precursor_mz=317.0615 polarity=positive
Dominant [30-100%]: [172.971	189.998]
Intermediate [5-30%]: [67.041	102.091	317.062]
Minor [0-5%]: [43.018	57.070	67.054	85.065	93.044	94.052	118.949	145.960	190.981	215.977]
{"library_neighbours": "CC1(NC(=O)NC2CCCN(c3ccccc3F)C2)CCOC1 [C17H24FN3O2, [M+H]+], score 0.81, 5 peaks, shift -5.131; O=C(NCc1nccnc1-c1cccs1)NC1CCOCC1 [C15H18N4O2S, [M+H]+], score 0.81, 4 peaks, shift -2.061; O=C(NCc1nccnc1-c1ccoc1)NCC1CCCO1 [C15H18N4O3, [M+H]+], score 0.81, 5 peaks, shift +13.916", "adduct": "[M+H]+", "formula": "C11H17BrN4O2", "fragments": "189.998 C5H9BrN3+, 172.971 C5H6BrN2+, 102.091 C5H12NO+", "diagnostic_ions": "57.070 = butyl cation", "rdbe": "5", "smiles": "Cn1cc(Br)c(CNC(=O)NC2CCCOC2)n1", "instrument": "Orbitrap ID-X", "collision_energy": "stepped or merged NCE 15/20/60"}
